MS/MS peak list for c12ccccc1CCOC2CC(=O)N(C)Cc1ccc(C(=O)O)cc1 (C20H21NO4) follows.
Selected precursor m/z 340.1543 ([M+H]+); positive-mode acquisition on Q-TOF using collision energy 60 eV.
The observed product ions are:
133.065 999
105.070 813
107.049 426
135.044 250
103.055 245
77.039 234
79.055 233
115.054 231
Ion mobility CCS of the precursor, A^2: 176.9
